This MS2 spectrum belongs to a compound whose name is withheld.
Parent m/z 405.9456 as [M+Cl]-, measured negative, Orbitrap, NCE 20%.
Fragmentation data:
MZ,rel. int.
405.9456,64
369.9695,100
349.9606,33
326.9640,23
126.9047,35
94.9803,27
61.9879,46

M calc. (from [M+Cl]-): 405.9456 - 34.9694 = 370.9762 Da
Allowing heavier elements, C9H11FIN3O4 fits at -4.4 ppm (RDBE 5).
Sub-formulas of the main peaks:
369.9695 C9H10FIN3O4-, loss of hydrogen chloride (ClH)
326.9640 C8H9FIN2O3-, loss of CH2ClNO
126.9047 I-, loss of C9H11ClFN3O4; iodide
These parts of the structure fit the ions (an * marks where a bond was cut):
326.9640 *c1nc(=O)n(C2OC(*)C(O)C2F)cc1I
Here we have Fiacitabine, C9H11FIN3O4, whose SMILES is Nc1nc(=O)n(C2OC(CO)C(O)C2F)cc1I.
Some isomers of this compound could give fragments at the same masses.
